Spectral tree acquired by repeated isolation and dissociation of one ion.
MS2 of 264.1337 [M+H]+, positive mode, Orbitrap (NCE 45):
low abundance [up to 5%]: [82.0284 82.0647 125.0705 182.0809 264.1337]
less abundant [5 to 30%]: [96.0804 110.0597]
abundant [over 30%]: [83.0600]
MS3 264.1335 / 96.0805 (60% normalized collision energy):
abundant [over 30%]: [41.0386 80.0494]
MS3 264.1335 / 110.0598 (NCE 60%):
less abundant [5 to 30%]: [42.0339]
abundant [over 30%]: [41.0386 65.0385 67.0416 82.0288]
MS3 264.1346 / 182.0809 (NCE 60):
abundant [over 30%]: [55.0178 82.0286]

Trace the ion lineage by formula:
C13H18N3O3+, minus C7H8N2O3 gives C6H10N+
C13H18N3O3+, minus C7H10N2O2 gives C6H8NO+
C13H18N3O3+, minus C4H6N2 gives C9H12NO3+
1. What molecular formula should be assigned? C13H17N3O3
2. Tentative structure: Cn1cncc1C1C(C(=O)O)CCC(=O)N1C1CC1
